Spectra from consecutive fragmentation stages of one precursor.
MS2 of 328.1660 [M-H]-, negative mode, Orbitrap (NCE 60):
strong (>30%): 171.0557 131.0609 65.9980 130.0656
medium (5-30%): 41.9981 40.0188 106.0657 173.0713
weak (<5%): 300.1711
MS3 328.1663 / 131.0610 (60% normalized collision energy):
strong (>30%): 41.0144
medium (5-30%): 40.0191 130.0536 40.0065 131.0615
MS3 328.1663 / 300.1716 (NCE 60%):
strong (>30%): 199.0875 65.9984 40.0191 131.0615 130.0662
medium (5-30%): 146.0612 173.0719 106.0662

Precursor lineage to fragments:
C18H22N3O3-, minus C10H15NO3 gives C8H7N2-
C18H22N3O3-, minus CO gives C17H22N3O2-
Formula	C18H23N3O3
Name	5-(3-ethyl-3-methylmorpholine-4-carbonyl)-2-(4-methylphenyl)-2,3-dihydro-1H-pyrazol-3-one
Smiles	CCC1(C)COCCN1C(=O)c1cc(=O)n(-c2ccc(C)cc2)[nH]1
